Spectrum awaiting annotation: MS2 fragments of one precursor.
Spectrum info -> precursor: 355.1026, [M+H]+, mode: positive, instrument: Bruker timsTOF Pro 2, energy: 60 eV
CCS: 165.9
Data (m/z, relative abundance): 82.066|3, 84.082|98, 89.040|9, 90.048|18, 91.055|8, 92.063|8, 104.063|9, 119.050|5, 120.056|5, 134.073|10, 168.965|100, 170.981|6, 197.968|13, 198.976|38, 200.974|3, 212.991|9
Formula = C16H23BrN2O2
Name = 3-(5-bromo-2-methoxyphenyl)-1-[3-(methylamino)piperidin-1-yl]propan-1-one
Smiles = CNC1CCCN(C(=O)CCc2cc(Br)ccc2OC)C1
